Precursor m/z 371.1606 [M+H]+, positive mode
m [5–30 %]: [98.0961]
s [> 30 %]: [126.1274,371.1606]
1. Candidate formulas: C11H24F2N8S2 (0.0 ppm), C19H28FO2PS (+0.4 ppm), C12H24ClFN6O4 (+0.4 ppm), C21H26N2S2 (-1.1 ppm), C15H22F4N2O4 (+4.7 ppm); 40 CHNOPSFCl formulas within 5 ppm
2. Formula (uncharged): C21H26N2S2
3. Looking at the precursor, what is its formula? C21H27N2S2+
4. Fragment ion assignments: 126.1274 C8H16N+; 98.0961 C6H12N+
5. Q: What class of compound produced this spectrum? Organoheterocyclic compounds > Benzothiazines > Phenothiazines
6. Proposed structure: CSc1ccc2c(c1)N(CCC1CCCCN1C)c1ccccc1S2
7. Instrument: Orbitrap ID-X
8. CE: 20% (normalized)
